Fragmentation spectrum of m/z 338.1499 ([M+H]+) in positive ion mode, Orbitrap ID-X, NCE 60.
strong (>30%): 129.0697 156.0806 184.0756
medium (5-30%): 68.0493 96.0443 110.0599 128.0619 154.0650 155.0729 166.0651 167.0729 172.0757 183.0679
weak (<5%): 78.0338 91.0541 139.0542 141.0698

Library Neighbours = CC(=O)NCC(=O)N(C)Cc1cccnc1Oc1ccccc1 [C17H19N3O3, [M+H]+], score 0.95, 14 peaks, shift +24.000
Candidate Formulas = C19H19N3O3 (-0.1 ppm), C12H19N9OS (-2.1 ppm), C14H20ClN7O (+2.5 ppm), C14H19F4N3O2 (+3.8 ppm), C17H24NO4P (-5.0 ppm); 25 CHNOPSFCl formulas within 5 ppm
Formula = C19H19N3O3
Fragments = 184.0756 C12H10NO+, 183.0679 C12H9NO+, 172.0757 C11H10NO+, 167.0729 C12H9N+, 166.0651 C12H8N+, 156.0806 C11H10N+, 96.0443 C5H6NO+, 68.0493 C4H6N+
Name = 2-(3,5-DIMETHYL-1,2-OXAZOL-4-YL)-N-[(2-PHENOXYPYRIDIN-3-YL)METHYL]ACETAMIDE
Smiles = Cc1noc(C)c1CC(=O)NCc1cccnc1Oc1ccccc1
